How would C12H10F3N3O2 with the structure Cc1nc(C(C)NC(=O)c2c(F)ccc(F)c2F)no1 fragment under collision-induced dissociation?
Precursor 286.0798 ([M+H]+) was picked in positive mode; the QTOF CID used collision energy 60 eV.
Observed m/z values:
strong (>30%): 131.011 159.006 81.015
medium (5-30%): 159.018
Collision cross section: 156.1
